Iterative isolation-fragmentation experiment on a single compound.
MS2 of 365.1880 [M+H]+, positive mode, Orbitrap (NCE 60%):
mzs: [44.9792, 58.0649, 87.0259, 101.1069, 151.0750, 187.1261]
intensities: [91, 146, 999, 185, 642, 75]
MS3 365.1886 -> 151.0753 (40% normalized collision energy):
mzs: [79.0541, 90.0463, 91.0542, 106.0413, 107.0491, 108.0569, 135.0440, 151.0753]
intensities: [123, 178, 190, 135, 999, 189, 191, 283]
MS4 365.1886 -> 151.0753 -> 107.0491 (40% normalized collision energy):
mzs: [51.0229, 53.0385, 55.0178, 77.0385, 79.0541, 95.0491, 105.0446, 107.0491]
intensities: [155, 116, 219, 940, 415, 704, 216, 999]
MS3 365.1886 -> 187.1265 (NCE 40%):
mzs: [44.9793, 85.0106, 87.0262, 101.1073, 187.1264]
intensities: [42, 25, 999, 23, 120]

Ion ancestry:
C19H29N2O3S+ -(C10H18N2OS)-> C9H11O2+ -(C2H4O)-> C7H7O+
C19H29N2O3S+ -(C10H10O3)-> C9H19N2S+
Formula: C19H28N2O3S
Smiles: COc1ccc(CC(=O)N2CCCN(C3CCSC3)CC2)cc1OC
